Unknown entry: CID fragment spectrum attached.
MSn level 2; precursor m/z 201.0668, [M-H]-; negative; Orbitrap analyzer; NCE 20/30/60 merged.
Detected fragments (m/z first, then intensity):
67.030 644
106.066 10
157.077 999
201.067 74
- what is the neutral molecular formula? C11H10N2O2
- Assigned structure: Cc1cc(-n2ccnc2)ccc1C(=O)O
